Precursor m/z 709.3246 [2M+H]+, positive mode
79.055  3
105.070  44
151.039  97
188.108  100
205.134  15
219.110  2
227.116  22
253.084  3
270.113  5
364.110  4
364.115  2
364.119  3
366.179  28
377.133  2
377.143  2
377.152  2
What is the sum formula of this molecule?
C20H22N2O4
Main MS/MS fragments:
227.116 C14H15N2O+, 205.134 C12H17N2O+, 188.108 C12H14NO+, 151.039 C8H7O3+, 105.070 C8H9+
Compound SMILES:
COc1cccc(C(=O)NCc2cccc(CN3CCCC3=O)c2)c1O
Which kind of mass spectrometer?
Bruker timsTOF Pro 2
CE:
60 eV
Collision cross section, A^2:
253.2
